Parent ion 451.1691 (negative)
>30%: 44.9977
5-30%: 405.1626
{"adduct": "[M+HCOO]-", "formula": "C21H24F2N2O4", "fragments": "405.1626 C21H23F2N2O4-", "neutral_losses": "CH2O2 (formic acid from the adduct) to 405.1626", "smiles": "O=C(NCc1ccc(Oc2ccccc2F)c(F)c1)N1CCC(OCCO)CC1", "instrument": "Orbitrap ID-X", "collision_energy": "stepped or merged NCE 15/20/60"}
